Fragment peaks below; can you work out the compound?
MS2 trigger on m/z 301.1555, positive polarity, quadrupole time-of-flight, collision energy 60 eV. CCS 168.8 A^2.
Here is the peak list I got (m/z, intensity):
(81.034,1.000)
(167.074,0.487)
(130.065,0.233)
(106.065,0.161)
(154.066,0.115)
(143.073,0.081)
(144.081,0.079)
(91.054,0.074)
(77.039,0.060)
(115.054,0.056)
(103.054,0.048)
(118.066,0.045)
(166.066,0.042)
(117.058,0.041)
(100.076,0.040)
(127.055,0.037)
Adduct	[M+H]+
Neutral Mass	300.1474
Precursor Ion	C17H21N2O3+
Diagnostic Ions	77.039 = phenyl
Formula	C17H20N2O3
Smiles	N1(C(=O)CN(Cc2ccco2)c2ccccc2)CCOCC1
